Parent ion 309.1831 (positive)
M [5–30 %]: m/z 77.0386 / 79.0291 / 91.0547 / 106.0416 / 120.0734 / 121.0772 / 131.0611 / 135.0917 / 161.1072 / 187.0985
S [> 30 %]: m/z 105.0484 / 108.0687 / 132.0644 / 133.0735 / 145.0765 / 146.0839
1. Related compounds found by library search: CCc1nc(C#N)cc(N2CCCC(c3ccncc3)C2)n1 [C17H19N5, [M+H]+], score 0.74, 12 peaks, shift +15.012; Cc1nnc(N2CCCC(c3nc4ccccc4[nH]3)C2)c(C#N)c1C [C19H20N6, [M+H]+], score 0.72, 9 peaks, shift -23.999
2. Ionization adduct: [M+H]+
3. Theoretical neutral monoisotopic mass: 308.1749
4. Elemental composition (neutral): C17H20N6
5. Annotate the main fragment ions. 146.0839 C9H10N2+, 145.0765 C9H9N2+, 121.0772 C7H9N2+, 108.0687 C6H8N2+, 106.0416 C5H4N3+
6. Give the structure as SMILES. CCc1nc(C#N)cc(N2CCCC(c3ccnc(C)n3)C2)n1
7. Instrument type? Bruker timsTOF Pro 2
8. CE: 60 eV
9. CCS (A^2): 173.9
